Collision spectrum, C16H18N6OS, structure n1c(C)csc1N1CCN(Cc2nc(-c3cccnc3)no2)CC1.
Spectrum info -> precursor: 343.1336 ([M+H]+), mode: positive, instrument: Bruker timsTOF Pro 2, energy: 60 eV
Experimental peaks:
- tall [> 30 %]: 167.064 [C8H11N2S+], 141.049 [C6H9N2S+], 115.033 [C4H7N2S+], 82.066 [C5H8N+], 73.012
- medium [5–30 %]: 153.048 [C7H9N2S+], 139.032 [C6H7N2S+], 127.033 [C5H7N2S+], 126.038 [C6H8NS+], 125.018 [C5H5N2S+], 114.037, 114.026 [C4H6N2S+], 112.021 [C5H6NS+], 100.022 [C4H6NS+], 98.007 [C4H4NS+], 88.022, 81.045 [C4H5N2+], 80.051 [C5H6N+], 67.043 [C4H5N+]
- short [≤ 5 %]: 113.016 [C4H5N2S+]
